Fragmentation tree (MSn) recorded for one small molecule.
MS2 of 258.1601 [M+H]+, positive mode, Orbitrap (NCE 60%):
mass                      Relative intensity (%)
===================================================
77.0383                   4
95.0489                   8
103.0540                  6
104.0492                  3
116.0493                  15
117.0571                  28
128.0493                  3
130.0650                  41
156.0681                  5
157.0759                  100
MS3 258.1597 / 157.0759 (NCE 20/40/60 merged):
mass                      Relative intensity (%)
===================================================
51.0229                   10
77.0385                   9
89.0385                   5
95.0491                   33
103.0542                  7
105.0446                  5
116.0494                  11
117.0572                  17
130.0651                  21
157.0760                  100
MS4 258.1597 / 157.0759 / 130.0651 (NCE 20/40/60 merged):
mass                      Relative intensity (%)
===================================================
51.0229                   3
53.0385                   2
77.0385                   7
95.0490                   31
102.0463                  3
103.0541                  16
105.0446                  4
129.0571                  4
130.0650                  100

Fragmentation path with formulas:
C15H20N3O+, minus C5H11NO gives C10H9N2+, minus CHN gives C9H8N+
- Molecular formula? C15H19N3O
- What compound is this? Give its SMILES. OC1CCN(Cc2ccn(-c3ccccc3)n2)CC1
